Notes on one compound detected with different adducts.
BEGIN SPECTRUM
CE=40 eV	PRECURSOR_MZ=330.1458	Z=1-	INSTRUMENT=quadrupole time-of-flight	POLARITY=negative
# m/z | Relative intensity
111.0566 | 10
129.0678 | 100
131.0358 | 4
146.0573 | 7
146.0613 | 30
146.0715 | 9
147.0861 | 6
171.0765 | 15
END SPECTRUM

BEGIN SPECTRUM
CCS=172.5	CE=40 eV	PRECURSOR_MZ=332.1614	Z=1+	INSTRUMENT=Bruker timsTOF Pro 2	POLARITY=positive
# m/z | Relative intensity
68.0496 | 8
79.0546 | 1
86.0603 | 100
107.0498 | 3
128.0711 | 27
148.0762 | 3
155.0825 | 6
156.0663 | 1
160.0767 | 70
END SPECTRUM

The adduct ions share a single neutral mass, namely 331.1531 from 330.1458 as [M-H]-; 331.1541 from 332.1614 as [M+H]+.
Formula	C17H21N3O4
Fragments	from the [M-H]- precursor, 171.0765 C7H11N2O3-, 146.0613 C9H8NO-, 129.0678 C5H9N2O2-, 111.0566 C5H7N2O-
Smiles	CC(=O)N1CC(O)CC1C(=O)NCCc1nc2c(C)cccc2o1
Name	(2R,4R)-1-acetyl-4-hydroxy-N-[2-(4-methyl-1,3-benzoxazol-2-yl)ethyl]pyrrolidine-2-carboxamide
